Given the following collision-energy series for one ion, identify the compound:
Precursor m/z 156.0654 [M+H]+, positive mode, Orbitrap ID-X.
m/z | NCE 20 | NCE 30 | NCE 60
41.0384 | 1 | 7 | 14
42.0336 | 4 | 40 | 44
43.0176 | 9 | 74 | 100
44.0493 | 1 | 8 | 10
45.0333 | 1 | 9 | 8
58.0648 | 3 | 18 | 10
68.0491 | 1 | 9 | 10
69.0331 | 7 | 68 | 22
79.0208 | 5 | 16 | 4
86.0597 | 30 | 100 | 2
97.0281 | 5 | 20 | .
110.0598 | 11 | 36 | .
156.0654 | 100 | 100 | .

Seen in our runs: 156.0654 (C7H10NO3+) tops the low-energy scan, 43.0176 (C2H3O+) tops the high-energy scan.
Which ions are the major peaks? 110.0598 C6H8NO+; 68.0491 C4H6N+; 43.0176 C2H3O+
What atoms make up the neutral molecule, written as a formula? C7H9NO3
SMILES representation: c1(CC(=O)O)c(C)noc1C
